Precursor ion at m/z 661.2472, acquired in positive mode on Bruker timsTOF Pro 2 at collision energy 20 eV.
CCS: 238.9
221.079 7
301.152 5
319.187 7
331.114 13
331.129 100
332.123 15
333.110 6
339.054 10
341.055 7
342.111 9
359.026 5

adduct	[2M+H]+
formula	C15H17F3N2O3
precursor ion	C30H35F6N4O6+
